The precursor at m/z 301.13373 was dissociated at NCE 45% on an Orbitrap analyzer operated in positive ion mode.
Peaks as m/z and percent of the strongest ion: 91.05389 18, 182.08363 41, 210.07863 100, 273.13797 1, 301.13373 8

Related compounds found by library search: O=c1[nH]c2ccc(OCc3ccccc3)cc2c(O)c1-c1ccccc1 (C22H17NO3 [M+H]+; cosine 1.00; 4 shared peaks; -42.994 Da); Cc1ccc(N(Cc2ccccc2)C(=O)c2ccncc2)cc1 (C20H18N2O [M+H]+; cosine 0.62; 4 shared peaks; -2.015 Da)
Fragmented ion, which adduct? [M+H]+
Formula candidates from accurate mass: C20H16N2O (+0.6 ppm), C9H21FN4O4S (-1.0 ppm), C12H17F5N2O (+1.2 ppm); 20 CHNOPSFCl formulas within 5 ppm
State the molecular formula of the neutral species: C20H16N2O
Major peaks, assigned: 210.07863 C13H10N2O+; 182.08363 C12H10N2+; 91.05389 C7H7+
Which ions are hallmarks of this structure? 91.05389 = benzyl/tropylium
Count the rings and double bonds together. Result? 14
Give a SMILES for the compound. c1ccc(COc2ccc(-c3nc4ccccc4[nH]3)cc2)cc1
